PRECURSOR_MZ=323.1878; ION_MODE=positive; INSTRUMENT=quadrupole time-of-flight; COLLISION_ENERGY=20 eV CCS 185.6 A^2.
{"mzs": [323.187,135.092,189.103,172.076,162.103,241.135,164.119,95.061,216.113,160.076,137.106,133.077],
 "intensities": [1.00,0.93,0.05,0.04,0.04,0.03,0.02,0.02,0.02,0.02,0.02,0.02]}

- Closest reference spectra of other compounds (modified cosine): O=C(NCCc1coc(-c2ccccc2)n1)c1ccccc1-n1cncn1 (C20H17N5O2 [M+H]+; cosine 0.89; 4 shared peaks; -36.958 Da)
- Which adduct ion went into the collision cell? [M+H]+
- Formulas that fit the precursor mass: C16H23FN4O2 (+0.1 ppm), C19H22N4O (+3.6 ppm), C11H26N6O3S (+5.6 ppm), C16H28F2O2S (+8.4 ppm); 23 CHNOPSFCl formulas within 10 ppm
- What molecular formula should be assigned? C19H22N4O
- Which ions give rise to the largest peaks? 189.103 C11H13N2O+, 172.076 C11H10NO+, 162.103 C9H12N3+, 135.092 C8H11N2+
- Compound: 5-{[2-(1-methyl-1H-pyrazol-4-yl)pyrrolidin-1-yl]methyl}-3-(4-methylphenyl)-1,2-oxazole
- Identify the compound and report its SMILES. Cc1ccc(-c2cc(CN3CCCC3c3cnn(C)c3)on2)cc1
